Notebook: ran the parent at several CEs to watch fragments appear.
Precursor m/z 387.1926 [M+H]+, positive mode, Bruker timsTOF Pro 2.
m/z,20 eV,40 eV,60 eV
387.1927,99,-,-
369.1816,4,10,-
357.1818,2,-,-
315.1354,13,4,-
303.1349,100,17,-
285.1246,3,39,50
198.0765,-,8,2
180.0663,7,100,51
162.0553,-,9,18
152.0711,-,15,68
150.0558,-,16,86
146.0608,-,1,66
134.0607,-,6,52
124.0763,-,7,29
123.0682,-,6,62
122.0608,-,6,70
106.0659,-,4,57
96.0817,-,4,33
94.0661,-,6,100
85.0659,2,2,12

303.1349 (C16H19N2O4+) rules the low-energy spectrum, and 94.0661 (C6H8N+) rules the high-energy one.
FRAGMENTS	315.1354 C17H19N2O4+, 303.1349 C16H19N2O4+, 285.1246 C16H17N2O3+, 180.0663 C9H10NO3+, 162.0553 C9H8NO2+, 152.0711 C8H10NO2+, 150.0558 C8H8NO2+, 146.0608 C9H8NO+
FORMULA	C21H26N2O5
SMILES	Cc1cc(NC(=O)c2coc(C3CCOCC3)n2)ccc1OC1CCOCC1
